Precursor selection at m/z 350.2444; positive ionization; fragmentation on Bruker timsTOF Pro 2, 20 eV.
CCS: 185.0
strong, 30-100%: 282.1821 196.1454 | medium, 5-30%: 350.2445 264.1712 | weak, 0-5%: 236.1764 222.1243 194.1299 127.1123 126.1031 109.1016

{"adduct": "[M+H]+", "formula": "C19H31N3O3", "smiles": "CCC(OC1CCCC1)C(=O)N1CCCC(c2noc(C(C)C)n2)C1"}
